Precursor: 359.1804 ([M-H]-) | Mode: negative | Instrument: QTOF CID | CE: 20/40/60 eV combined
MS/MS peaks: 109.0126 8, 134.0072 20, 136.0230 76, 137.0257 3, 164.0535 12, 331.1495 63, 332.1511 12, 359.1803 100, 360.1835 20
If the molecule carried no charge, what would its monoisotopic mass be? 360.1871. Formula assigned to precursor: C20H27N2O2S-. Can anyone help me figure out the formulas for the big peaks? 331.1495 C18H23N2O2S-, 164.0535 C9H10NS-, 136.0230 C7H6NS-, 134.0072 C7H4NS-, 109.0126 C6H5S-. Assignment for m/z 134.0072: C7H4NS-. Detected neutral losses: C2H4 (ethylene) to 331.1495. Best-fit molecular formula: C20H28N2O2S. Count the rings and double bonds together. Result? 8. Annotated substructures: amide; thioether; benzene ring; piperidine. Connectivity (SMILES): CC(C)(C)C(=O)N1CCC(C(=O)NC2CCSc3ccccc32)CC1.
